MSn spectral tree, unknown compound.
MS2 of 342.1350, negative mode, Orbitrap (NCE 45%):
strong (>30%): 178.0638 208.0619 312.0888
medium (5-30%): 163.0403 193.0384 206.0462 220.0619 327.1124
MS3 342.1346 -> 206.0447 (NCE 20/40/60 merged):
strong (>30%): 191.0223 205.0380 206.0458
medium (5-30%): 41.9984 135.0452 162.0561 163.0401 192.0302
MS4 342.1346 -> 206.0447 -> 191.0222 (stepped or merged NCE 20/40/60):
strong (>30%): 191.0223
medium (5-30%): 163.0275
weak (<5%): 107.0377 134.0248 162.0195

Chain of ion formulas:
C19H20NO5- -(C9H12O)-> C10H8NO4- -(CH3)-> C9H5NO4-
{"adduct": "[M-H]-", "formula": "C19H21NO5", "name": "N-Trans-Sinapoyltyramine", "smiles": "COc1cc(C=CC(=O)NCCc2ccc(O)cc2)cc(OC)c1O", "reported_from": "Raphanus sativus, Lindera glauca"}
